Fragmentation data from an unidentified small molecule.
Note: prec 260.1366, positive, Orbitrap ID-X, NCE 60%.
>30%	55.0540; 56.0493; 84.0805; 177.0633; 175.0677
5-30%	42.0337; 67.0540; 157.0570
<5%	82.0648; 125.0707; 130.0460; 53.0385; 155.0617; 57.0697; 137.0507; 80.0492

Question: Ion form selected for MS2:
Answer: [M+H]+
Question: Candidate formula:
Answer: C12H16F3N3
Question: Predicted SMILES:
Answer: C1(N(C)c2ccnc(C(F)(F)F)c2)CCNCC1
